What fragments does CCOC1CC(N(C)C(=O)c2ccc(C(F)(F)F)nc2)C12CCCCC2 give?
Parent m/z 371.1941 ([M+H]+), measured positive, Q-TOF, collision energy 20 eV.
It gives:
mz=93.0707 | relInt=8 / mz=121.1020 | relInt=52 / mz=167.1442 | relInt=15 | ann=C11H19O+ / mz=174.0173 | relInt=22 | ann=C7H3F3NO+ / mz=205.0597 | relInt=11 | ann=C8H8F3N2O+ / mz=217.0593 | relInt=54 | ann=C9H8F3N2O+ / mz=325.1529 | relInt=76 | ann=C17H20F3N2O+ / mz=371.1949 | relInt=100 | ann=C19H26F3N2O2+
